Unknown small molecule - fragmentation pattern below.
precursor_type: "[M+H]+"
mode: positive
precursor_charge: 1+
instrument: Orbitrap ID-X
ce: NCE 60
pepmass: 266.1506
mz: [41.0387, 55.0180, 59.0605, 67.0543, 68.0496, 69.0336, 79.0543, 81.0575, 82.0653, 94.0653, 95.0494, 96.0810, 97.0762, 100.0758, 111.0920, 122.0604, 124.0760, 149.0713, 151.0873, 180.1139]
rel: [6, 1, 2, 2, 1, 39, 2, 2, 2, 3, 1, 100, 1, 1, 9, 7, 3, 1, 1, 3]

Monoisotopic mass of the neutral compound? 265.1426
Any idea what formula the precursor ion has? C13H20N3O3+
Fragment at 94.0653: C6H8N+
Single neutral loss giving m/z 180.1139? C4H6O2
Which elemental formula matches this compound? C13H19N3O3
Please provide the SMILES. Cc1noc(CC2(O)CCCN(C(=O)C3CC3)C2)n1
